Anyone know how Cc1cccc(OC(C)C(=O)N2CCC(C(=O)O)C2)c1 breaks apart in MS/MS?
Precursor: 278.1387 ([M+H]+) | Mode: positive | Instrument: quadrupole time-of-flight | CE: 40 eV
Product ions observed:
70.0669 7 C4H8N+
86.0614 6 C4H8NO+
87.0326 34 C3H5NO2+
91.0552 100 C7H7+
96.0814 20 C6H10N+
98.0610 51 C5H8NO+
107.0861 22 C8H11+
110.0608 11 C6H8NO+
114.0560 28 C5H8NO2+
115.0603 27
116.0720 23 C5H10NO2+
117.0710 14 C9H9+
124.0759 11 C7H10NO+
126.0925 97 C7H12NO+
128.0713 12 C6H10NO2+
135.0811 78 C9H11O+
142.0869 89 C7H12NO2+
171.0900 12 C8H13NO3+
CCS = 166.0
